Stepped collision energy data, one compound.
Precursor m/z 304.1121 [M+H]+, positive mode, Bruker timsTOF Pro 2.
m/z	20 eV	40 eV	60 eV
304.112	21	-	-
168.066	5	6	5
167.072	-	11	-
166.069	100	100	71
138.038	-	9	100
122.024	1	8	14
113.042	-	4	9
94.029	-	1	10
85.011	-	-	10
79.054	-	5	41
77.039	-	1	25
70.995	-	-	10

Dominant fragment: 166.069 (C9H12NS+) at low energy, 138.038 (C7H8NS+) at high energy.
1. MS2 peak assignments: 166.069 C9H12NS+; 138.038 C7H8NS+; 122.024 C6H4NO2+
2. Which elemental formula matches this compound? C15H17N3O2S
3. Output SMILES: Oc1ccc(C(=O)NC(C)c2nc3c(s2)CCCC3)cn1
